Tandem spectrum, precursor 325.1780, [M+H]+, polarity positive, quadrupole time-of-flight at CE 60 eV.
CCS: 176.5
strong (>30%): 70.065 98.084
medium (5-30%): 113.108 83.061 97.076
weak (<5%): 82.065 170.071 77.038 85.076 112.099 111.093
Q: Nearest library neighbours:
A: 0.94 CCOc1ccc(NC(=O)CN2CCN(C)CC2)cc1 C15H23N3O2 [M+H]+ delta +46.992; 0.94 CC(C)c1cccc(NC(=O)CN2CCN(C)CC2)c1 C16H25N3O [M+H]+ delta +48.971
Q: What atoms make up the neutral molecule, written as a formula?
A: C17H20N6O
Q: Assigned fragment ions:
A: 113.108 C6H13N2+, 98.084 C5H10N2+, 70.065 C4H8N+
Q: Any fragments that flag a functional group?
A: 77.038 = phenyl
Q: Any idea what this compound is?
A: N-(4-cyano-1-phenyl-1H-pyrazol-5-yl)-2-(4-methylpiperazin-1-yl)acetamide
Q: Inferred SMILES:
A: CN1CCN(CC(=O)Nc2c(C#N)cnn2-c2ccccc2)CC1
